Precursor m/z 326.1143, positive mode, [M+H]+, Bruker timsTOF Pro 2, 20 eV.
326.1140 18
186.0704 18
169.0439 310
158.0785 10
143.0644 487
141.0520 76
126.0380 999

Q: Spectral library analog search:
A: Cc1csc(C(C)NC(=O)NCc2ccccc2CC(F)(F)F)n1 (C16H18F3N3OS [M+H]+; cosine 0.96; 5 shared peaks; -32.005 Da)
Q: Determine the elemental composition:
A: C15H17F2N3OS
Q: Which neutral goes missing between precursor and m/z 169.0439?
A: C8H9F2N
Q: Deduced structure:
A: Cc1csc(C(C)NC(=O)NC(C)c2ccc(F)cc2F)n1
